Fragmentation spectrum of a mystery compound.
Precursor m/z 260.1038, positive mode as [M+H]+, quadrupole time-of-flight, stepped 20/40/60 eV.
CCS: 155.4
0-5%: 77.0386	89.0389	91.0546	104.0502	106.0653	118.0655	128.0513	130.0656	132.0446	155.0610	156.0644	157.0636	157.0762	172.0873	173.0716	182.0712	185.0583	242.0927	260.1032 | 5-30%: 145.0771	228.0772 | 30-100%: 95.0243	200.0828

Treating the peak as [M+H]+ leaves a neutral of 260.1038 - 1.0073 = 259.0965 Da.
There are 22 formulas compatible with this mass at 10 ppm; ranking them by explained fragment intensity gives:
C13H13N3O3 +3.2 ppm, 100%
C7H14N7O2P +7.2 ppm, 100%
C8H14ClN7O +6.5 ppm, 93%
C10H14FN3O4 -1.2 ppm, 88%
Result: C13H13N3O3 (+3.2 ppm, RDBE 9). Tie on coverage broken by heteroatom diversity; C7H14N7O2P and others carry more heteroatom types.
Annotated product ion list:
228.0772 C12H10N3O2+, loss of methanol (CH4O)
200.0828 C11H10N3O+, loss of C2H4O2
182.0712 C11H8N3+, loss of C2H6O3
95.0243 C4H3N2O+, loss of C9H11NO2
We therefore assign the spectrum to COC(=O)Cc1cccc(NC(=O)c2cc[nH]n2)c1, a compound of formula C13H13N3O3.
